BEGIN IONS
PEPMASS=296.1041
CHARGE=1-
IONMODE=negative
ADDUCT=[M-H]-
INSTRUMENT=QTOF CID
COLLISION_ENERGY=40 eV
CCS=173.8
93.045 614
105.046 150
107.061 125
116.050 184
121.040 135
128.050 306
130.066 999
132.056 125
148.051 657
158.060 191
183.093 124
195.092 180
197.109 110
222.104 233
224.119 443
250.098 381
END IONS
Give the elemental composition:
C16H15N3O3
SMILES:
Cc1cnc(C(=O)N2Cc3ccccc3CC2C(=O)O)cn1
So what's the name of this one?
2-(5-methylpyrazine-2-carbonyl)-1,2,3,4-tetrahydroisoquinoline-3-carboxylic acid
